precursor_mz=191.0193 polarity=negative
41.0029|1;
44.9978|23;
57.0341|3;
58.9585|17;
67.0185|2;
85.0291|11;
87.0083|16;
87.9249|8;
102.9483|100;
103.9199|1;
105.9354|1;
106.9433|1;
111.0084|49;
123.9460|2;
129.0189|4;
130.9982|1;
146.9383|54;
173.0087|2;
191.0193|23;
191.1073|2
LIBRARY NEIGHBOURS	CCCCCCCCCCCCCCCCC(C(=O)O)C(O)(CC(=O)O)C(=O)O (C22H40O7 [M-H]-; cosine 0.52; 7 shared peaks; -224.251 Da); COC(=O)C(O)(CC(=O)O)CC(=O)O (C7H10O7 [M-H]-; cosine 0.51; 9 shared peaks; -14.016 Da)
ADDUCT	[M-H]-
CANDIDATE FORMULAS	C7H7ClF2N2 (0.0 ppm), C6H8O7 (-2.2 ppm), C5H3F3N4O (+3.5 ppm), C7H9FO3S (+4.9 ppm)
FORMULA	C6H8O7
CLASS	Organic acids and derivatives > Carboxylic acids and derivatives > Tricarboxylic acids and derivatives
SMILES	O=C(O)CC(O)(CC(=O)O)C(=O)O
NAME	citric acid
INSTRUMENT	Orbitrap ID-X
COLLISION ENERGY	NCE 15/20/60 merged
